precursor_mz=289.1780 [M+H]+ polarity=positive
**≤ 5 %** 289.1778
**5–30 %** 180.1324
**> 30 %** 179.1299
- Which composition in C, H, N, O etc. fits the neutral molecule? C14H20N6O
- Fragment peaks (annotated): 179.1299 C9H15N4+
- Precursor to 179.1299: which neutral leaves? C5H6N2O
- What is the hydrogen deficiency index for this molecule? 8
- Candidate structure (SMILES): C1CC(Cn2cncn2)CN(Cc2nc(C3CC3)no2)C1
- MS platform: Bruker timsTOF Pro 2
- Which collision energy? 20 eV
- Collision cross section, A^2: 168.4
